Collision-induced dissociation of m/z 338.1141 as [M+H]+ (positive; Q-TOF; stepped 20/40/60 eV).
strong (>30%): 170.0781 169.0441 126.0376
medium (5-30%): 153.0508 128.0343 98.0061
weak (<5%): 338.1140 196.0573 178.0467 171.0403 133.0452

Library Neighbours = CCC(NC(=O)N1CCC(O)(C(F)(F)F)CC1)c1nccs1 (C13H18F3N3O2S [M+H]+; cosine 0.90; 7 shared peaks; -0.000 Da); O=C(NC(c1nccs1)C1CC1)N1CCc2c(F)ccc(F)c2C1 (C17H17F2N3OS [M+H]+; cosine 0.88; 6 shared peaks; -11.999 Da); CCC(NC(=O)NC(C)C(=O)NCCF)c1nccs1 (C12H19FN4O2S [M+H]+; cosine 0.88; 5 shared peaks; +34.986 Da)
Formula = C16H17F2N3OS
Groups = urea, benzene ring, thiazole, aryl fluoride
Name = 5,8-difluoro-N-[1-(1,3-thiazol-2-yl)propyl]-1,2,3,4-tetrahydroisoquinoline-2-carboxamide
Smiles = CCC(NC(=O)N1CCc2c(F)ccc(F)c2C1)c1nccs1
